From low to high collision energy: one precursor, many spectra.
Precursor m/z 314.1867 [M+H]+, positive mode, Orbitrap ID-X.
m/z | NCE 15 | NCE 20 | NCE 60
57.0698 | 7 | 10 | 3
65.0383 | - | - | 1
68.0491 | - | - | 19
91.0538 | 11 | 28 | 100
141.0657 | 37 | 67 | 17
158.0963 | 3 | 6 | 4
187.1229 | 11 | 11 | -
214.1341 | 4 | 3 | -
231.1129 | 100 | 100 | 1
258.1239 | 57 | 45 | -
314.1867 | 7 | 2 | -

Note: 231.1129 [C13H15N2O2+] is the top peak at low CE, replaced by 91.0538 [C7H7+] once the energy is high.
{"fragments": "258.1239 C14H16N3O2+, 231.1129 C13H15N2O2+, 187.1229 C12H15N2+, 91.0538 C7H7+, 68.0491 C4H6N+", "formula": "C18H23N3O2", "smiles": "CC(C)(C)OC(=O)N1CC2CC1C(C#N)N2Cc1ccccc1"}
